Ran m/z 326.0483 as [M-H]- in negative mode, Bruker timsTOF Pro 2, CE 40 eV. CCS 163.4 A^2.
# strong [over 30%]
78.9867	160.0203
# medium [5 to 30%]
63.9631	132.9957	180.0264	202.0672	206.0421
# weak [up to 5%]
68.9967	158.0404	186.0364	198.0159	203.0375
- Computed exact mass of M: 327.0552
- What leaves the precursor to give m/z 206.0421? CH6F2O2S
- Anyone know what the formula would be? C12H13F4NO3S
- functional_groups: amide, benzene ring, trifluoromethyl, aryl fluoride
- Structure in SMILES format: CS(=O)(=O)CCC(=O)NC(c1ccc(F)cc1)C(F)(F)F
